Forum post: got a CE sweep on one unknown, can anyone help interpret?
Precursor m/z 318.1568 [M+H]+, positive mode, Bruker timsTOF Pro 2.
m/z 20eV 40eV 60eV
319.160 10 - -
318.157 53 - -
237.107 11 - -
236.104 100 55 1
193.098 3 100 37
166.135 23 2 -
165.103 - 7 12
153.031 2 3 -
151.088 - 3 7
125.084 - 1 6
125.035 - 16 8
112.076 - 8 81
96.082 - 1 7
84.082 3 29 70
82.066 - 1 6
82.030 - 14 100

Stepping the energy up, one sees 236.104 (C11H14N3O3+) lose its lead to 82.030 (C4H4NO+).
{"formula": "C15H19N5O3", "smiles": "Cc1cnn(CC2CCCN2C(=O)Cn2ccc(=O)[nH]c2=O)c1"}
